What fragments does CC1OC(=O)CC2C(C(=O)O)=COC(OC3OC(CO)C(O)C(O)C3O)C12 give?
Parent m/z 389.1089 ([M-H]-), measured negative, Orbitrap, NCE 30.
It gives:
(59.014, 100)
(121.066, 94)
(89.024, 51)
(183.066, 43)
(165.055, 33)
(71.014, 30)
(101.024, 29)
(69.034, 27)
